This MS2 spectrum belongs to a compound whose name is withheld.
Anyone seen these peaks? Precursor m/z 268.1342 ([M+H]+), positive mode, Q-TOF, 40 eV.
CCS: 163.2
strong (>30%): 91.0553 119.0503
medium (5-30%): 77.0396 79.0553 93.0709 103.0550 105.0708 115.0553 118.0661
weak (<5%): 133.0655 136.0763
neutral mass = 267.1259
precursor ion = C17H18NO2+
fragments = 119.0503 C8H7O+, 118.0661 C8H8N+, 115.0553 C9H7+, 105.0708 C8H9+, 103.0550 C8H7+, 93.0709 C7H9+, 91.0553 C7H7+, 77.0396 C6H5+
diagnostic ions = 77.0396 = phenyl
formula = C17H17NO2
rdbe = 10
groups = amide, benzene ring
smiles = O1CC(NC(=O)c2ccc(C)cc2)(c2ccccc2)C1
name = 4-methyl-N-(3-phenyloxetan-3-yl)benzamide
